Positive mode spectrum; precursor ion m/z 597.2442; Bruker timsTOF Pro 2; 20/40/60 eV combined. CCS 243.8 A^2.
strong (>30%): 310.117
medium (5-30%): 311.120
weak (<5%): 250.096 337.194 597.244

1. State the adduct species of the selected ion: [2M+Na]+
2. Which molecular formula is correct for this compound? C15H17N3O3
3. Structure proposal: N(C(=O)C(C)(C)OC)c1ncc(Oc2ccccc2)cn1
4. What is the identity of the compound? 2-methoxy-2-methyl-N-(5-phenoxypyrimidin-2-yl)propanamide
